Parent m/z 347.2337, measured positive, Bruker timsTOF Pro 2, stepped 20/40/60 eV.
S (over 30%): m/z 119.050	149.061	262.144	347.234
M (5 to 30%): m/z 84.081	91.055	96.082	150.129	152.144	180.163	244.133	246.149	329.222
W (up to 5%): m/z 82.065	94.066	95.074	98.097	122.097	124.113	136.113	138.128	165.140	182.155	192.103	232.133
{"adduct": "[M+H]+", "formula": "C20H30N2O3", "groups": "ester, alcohol, methoxy, tertiary amine, benzene ring, piperidine", "smiles": "C1CN(Cc2cccc(C(=O)OC)c2)CCC1(O)CN1CCCCC1"}
